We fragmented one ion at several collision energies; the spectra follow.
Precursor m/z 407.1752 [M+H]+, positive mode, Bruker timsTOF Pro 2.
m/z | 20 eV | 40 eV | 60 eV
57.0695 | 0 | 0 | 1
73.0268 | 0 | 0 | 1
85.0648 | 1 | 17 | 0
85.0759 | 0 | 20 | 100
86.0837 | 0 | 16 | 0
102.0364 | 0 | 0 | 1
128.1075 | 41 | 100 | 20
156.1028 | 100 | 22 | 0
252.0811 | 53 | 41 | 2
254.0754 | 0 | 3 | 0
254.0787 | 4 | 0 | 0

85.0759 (C4H9N2+) becomes the base peak at high energy, while 156.1028 (C8H14NO2+) holds that role at low energy.
{"fragments": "156.1028 C8H14NO2+; 128.1075 C7H14NO+; 86.0837 C4H10N2+; 85.0759 C4H9N2+; 85.0648 C5H9O+", "formula": "C19H26N4O4S", "smiles": "CC(NC(=O)C(C)(C)C)C(=O)N1CCN(S(=O)(=O)c2ccc(C#N)cc2)CC1"}
